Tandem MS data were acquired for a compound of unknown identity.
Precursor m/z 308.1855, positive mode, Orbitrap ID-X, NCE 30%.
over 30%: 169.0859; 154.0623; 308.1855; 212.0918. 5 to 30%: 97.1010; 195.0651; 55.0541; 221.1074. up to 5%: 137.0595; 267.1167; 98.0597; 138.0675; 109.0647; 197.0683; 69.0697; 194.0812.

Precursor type [M+H]+; M(neutral) = 308.1855 - 1.0073 = 307.1782 Da.
My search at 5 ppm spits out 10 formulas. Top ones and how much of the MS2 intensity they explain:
C15H27F2NOS +0.3 ppm, 94%
C17H25NO4 -0.4 ppm, 96%
C11H26N5O3P +2.9 ppm, 76%
C10H22FN7O3 +4.6 ppm, 76%
Anyone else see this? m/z 137.0595 fits C8H9O2+ from C17H25NO4 but nothing from C15H27F2NOS.
Given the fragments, C17H25NO4 is the most plausible formula (-0.4 ppm; RDBE 6).
Major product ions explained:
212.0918 C10H14NO4+, loss of C7H12
195.0651 C10H11O4+, loss of C7H15N
169.0859 C9H13O3+, loss of C8H13NO
154.0623 C8H10O3+, loss of C9H16NO
137.0595 C8H9O2+, loss of C9H17NO2
97.1010 C7H13+, loss of C10H13NO4
55.0541 C4H7+, loss of C13H19NO4
Best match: C1CC(C)CCC1NC(=O)c1cc(OC)c(OC)c(OC)c1 [C17H25NO4]
Similar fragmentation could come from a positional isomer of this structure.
